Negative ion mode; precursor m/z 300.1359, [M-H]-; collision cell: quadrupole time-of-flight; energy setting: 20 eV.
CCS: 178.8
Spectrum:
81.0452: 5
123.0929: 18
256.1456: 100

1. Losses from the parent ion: CO2 (carbon dioxide) to 256.1456
2. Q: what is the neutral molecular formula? C16H19N3O3
3. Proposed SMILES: Cc1c(C(=O)Nc2ccccc2CC(=O)O)cnn1C(C)C
